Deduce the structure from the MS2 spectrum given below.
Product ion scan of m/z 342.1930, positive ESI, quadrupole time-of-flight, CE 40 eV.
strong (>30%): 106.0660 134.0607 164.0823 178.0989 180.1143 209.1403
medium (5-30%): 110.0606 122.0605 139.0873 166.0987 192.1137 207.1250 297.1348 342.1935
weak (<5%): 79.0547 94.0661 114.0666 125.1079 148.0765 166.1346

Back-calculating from [M+H]+, 342.1930 - 1.0073 yields a neutral mass of 341.1857 Da.
Mass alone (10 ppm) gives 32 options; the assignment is C18H23N5O2, error +1.6 ppm, RDBE 10.
Reading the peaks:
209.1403 C10H17N4O+, loss of C8H7NO
180.1143 C9H14N3O+, loss of C9H10N2O
178.0989 C9H12N3O+, loss of C9H12N2O
134.0607 C8H8NO+, loss of C10H16N4O
106.0660 C7H8N+, loss of C11H16N4O2
This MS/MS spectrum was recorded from Cc1ccncc1CC(=O)N1CCC(c2cc(O)nc(N(C)C)n2)C1, which has the formula C18H23N5O2.
